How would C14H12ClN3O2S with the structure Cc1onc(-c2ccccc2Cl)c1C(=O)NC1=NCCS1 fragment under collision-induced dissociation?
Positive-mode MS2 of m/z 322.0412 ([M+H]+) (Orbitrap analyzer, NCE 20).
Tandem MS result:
Strong, > 30 %: [178.0055 [C9H5ClNO+] 220.0161 [C11H7ClNO2+] 322.0412 [C14H13ClN3O2S+]]
Medium, 5–30 %: [103.0324 [C3H7N2S+] 304.0308 [C14H11ClN3OS+]]
Weak, ≤ 5 %: [104.0164 269.0619 [C14H11N3OS+] 280.0310 [C12H11ClN3OS+]]
